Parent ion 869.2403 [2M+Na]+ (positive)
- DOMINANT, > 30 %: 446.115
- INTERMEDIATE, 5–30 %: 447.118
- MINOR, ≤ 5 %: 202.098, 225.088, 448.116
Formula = C22H21N3O4S
Precursor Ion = C44H42N6NaO8S2+
Smiles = c1cccc(-n2c(=O)c(NS(=O)(=O)c3ccc(OC)c4ccccc34)c(C)n2C)c1
Instrument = Bruker timsTOF Pro 2
Collision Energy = 40 eV
Ccs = 289.6
